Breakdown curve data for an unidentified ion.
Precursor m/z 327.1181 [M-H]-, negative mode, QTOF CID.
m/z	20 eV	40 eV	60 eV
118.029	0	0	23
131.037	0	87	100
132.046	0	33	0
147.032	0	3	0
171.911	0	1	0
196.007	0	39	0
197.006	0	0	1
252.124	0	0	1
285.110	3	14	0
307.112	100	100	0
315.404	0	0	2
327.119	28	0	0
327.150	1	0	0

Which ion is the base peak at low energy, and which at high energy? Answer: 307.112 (C15H19N2O3S-) and 131.037 (C8H5NO-), respectively.
Key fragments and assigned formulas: 307.112 C15H19N2O3S-, 285.110 C13H18FN2O2S-, 196.007 C8H6NO3S-, 132.046 C8H6NO-, 131.037 C8H5NO-, 118.029 C7H4NO-. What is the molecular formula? C15H21FN2O3S. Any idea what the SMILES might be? CC(=O)Nc1cc(S(=O)(=O)NCC2(C)CCCC2)ccc1F.
